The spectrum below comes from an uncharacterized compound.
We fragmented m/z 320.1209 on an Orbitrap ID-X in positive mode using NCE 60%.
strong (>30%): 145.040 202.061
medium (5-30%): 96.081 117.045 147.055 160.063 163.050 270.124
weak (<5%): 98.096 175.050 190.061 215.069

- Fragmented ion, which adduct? [M+H]+
- Neutral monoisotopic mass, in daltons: 319.1132
- Precursor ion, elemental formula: C16H16F2N3O2+
- Main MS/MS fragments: 270.124 C15H16N3O2+, 202.061 C10H8N3O2+, 147.055 C8H7N2O+, 145.040 C8H5N2O+, 117.045 C7H5N2+
- What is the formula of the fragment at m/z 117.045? C7H5N2+
- Loss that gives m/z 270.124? CF2
- Top-ranked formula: C16H15F2N3O2
- Index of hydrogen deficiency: 10
- Which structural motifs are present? amide, pyridine, piperidine
- Tentative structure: O=C(c1cc2ccncc2c(=O)[nH]1)N1CCC2(CC1)CC2(F)F
